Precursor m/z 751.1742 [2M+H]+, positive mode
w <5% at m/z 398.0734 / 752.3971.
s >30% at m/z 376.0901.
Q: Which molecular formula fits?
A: C16H17N5O2S2
Q: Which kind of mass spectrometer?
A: Bruker timsTOF Pro 2
Q: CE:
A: 20 eV
Q: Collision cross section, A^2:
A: 281.8
